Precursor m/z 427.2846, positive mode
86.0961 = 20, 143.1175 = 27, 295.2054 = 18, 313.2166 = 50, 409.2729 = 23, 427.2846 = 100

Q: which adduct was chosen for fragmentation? [M+H]+. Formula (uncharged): C27H38O4. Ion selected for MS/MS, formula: C27H39O4+. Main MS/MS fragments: 409.2729 C27H37O3+; 313.2166 C21H29O2+; 295.2054 C21H27O+. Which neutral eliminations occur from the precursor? H2O (water) to 409.2729. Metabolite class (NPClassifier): Terpenoids > Steroids > Spirostane steroids. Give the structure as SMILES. CC1CCC2(OC1)OC1CC3C4CCC5=CC(=O)CCC5(C)C4CC(=O)C3(C)C1C2C. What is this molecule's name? (25R)-Spirost-4-ene-3,12-dione. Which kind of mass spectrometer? Orbitrap ID-X. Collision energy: 20% (normalized).
